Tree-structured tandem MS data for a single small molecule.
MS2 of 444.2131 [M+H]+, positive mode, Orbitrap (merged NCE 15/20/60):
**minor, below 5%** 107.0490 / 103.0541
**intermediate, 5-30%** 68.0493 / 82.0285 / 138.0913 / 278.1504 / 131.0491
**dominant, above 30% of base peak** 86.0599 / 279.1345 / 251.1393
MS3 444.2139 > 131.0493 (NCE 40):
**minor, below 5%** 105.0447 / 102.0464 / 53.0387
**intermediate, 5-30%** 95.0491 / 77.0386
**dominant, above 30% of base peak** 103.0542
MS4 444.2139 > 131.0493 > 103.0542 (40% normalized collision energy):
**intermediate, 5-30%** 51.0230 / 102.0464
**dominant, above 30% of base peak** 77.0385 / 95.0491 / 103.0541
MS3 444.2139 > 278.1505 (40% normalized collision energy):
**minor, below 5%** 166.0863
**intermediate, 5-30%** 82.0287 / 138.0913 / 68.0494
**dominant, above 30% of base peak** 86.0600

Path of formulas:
C23H30N3O6+ -(C14H23N3O5)-> C9H7O+ -(CO)-> C8H7+
C23H30N3O6+ -(C9H10O3)-> C14H20N3O3+
Q: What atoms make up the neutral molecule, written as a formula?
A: C23H29N3O6
Q: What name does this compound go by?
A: VHL Ligand 8
Q: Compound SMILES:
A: N(C(=O)C1CC(O)CN1C(=O)C(c1cc(C)no1)C(C)C)C(CC(=O)O)c1ccccc1
